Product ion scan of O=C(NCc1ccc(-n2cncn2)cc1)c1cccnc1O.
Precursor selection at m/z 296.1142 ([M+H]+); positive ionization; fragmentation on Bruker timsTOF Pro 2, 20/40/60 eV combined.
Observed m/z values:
Big peaks (above 30% of base peak): 296.115,175.099,131.061,158.072
Mid-size peaks (5-30%): 159.080,122.025,104.050,146.072
CCS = 181.1
